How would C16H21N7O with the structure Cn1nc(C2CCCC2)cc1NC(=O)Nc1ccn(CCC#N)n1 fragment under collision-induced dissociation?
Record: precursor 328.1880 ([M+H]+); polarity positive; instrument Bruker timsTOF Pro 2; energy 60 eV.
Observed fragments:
Peak m/z  I  Annotation
81.045  0.02  C4H5N2+
84.056  0.16  C3H6N3+
96.056  0.18  C4H6N3+
98.072  0.04  C4H8N3+
124.051  1.00  C5H6N3O+
136.051  0.06  C6H6N3O+
192.114  0.35  C10H14N3O+
Ion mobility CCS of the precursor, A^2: 182.6
